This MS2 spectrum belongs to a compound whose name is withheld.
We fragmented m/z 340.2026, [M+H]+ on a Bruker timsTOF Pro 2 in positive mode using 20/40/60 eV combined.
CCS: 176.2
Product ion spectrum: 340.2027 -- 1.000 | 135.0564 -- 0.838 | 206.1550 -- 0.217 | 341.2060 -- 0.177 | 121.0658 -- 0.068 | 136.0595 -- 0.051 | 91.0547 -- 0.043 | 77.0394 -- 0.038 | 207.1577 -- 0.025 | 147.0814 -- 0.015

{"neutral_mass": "339.1947", "precursor_ion": "C20H26N3O2+", "fragments": "206.1550 C13H20NO+, 135.0564 C7H7N2O+, 121.0658 C8H9O+, 91.0547 C7H7+, 77.0394 C6H5+", "formula": "C20H25N3O2", "smiles": "COc1ccccc1CC1CCCN(C(=O)c2n[nH]c3c2CCC3)C1", "name": "1-{1H,4H,5H,6H-cyclopenta[c]pyrazole-3-carbonyl}-3-[(2-methoxyphenyl)methyl]piperidine"}
